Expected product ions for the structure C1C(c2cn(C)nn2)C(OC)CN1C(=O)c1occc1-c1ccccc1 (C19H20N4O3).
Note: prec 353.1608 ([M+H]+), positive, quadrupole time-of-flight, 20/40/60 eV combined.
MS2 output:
>30% | 115.0549 [C9H7+], 171.0448 [C11H7O2+], 209.1042 [C9H13N4O2+]
5-30% | 110.0688, 126.0922, 138.0919 [C8H12NO+], 143.0499 [C10H7O+], 353.1618 [C19H21N4O3+]
<5% | 89.0389, 94.0655 [C6H8N+], 108.0814, 123.0619, 127.0549 [C10H7+], 293.1291
